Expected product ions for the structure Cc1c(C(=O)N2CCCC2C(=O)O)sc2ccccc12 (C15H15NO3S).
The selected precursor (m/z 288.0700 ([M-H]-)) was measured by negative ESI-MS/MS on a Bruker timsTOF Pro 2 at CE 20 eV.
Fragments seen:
[147.027, 100]; [244.080, 96]; [288.070, 42]; [187.059, 10]
CCS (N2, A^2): 168.6
